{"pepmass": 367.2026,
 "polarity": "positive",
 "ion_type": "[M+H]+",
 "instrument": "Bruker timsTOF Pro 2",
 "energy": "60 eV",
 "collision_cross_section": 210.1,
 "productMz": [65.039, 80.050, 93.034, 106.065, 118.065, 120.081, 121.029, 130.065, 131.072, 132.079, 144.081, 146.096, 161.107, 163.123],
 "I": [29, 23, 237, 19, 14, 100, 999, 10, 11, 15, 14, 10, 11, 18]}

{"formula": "C22H26N2O3", "name": "4-{1-[4-(oxan-4-yloxy)benzoyl]piperidin-4-yl}pyridine", "smiles": "O=C(c1ccc(OC2CCOCC2)cc1)N1CCC(c2ccncc2)CC1"}
